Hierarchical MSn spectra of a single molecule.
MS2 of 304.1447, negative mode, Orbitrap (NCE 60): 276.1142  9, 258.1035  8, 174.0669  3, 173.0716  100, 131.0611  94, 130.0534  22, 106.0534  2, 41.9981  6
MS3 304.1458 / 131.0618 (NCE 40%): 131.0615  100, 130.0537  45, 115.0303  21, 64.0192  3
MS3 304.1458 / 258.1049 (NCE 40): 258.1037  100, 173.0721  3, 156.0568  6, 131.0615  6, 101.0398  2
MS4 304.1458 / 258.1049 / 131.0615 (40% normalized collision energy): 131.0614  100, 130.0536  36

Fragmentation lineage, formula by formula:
C19H18N3O-, minus C11H11NO gives C8H7N2-
C19H18N3O-, minus C2H6O gives C17H12N3-, minus C9H5N gives C8H7N2-
Question: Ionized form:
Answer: [M-H]-
Question: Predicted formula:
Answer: C19H19N3O
Question: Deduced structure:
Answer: Cc1nc2c(C(=O)NC3(c4ccccc4)CCC3)cccc2[nH]1
